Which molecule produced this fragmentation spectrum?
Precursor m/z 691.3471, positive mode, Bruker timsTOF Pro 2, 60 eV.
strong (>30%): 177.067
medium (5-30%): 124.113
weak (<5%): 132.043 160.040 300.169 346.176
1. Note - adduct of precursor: [2M+H]+
2. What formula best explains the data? C18H23N3O4
3. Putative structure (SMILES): NC(=O)NCc1ccc(C(=O)N2C(C(=O)O)CC3CCCCC32)cc1
4. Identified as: 1-{4-[(carbamoylamino)methyl]benzoyl}-octahydro-1H-indole-2-carboxylic acid
